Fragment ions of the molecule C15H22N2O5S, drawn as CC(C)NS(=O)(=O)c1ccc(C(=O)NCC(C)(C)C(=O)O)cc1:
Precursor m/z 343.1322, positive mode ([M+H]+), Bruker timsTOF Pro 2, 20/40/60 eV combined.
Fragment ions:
mass/charge	INTENSITY
226.054	100
297.127	59
325.123	57
162.092	39
105.034	25
121.029	23
120.045	22
184.008	16
